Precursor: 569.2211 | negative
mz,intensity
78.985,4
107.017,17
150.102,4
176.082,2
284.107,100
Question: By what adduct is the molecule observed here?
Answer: [2M-H]-
Question: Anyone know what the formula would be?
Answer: C12H19N3O3S
Question: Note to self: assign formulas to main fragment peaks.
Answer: 284.107 C12H18N3O3S-, 150.102 C8H12N3-, 107.017 C3H7O2S-, 78.985 CH3O2S-
Question: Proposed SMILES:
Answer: CC(C(=O)Nc1cnc(C(C)(C)C)nc1)S(C)(=O)=O
Question: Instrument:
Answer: Bruker timsTOF Pro 2
Question: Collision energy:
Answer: stepped 20/40/60 eV
Question: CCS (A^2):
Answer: 234.2
